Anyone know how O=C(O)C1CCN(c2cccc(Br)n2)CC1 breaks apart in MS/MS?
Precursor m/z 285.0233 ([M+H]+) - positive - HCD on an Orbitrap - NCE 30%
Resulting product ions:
m/z	relative abundance [%]	annotation
172.971	2.6	C5H6BrN2+
184.971	86.2	C6H6BrN2+
210.987	3.1	C8H8BrN2+
237.002	3.8	C10H10BrN2+
239.018	66.6	C10H12BrN2+
249.002	3.7	C11H10BrN2+
267.013	100.0	C11H12BrN2O+
285.023	60.7	C11H14BrN2O2+
